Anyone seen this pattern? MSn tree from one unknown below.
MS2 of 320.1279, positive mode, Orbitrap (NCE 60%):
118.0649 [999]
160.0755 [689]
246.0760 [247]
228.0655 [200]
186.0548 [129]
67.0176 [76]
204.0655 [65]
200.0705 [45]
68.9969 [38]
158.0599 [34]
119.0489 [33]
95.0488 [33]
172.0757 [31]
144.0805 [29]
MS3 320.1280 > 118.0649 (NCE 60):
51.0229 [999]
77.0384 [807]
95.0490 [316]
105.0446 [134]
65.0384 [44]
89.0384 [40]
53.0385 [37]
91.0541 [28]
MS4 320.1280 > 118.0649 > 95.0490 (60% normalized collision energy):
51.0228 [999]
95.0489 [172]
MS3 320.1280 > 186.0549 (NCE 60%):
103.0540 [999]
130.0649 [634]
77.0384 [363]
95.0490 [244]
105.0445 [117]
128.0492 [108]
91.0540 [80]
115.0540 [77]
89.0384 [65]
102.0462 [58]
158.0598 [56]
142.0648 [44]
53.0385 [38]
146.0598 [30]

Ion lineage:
C20H18NO3+ -(C9H10O)-> C11H8NO2+
What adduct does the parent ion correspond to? [M+H]+
Best-fit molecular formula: C20H17NO3
Which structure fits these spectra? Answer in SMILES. CC(=O)c1c(O)cc(=O)n(-c2ccccc2)c1-c1ccc(C)cc1
